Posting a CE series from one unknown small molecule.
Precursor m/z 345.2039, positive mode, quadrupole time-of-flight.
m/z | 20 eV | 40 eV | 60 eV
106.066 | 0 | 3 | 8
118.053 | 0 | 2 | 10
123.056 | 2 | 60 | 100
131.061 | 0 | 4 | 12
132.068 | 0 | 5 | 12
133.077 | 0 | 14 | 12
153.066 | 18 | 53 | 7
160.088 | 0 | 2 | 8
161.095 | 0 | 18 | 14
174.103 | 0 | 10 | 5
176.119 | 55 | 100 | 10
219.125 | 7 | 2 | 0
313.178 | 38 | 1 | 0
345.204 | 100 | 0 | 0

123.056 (C6H7N2O+) becomes the base peak at high energy, while 345.204 (C17H25N6O2+) holds that role at low energy.
adduct: [M+H]+
formula: C17H24N6O2
smiles: COCc1nn(C)cc1C(=O)N1CCCC1c1ccc(N(C)C)nn1
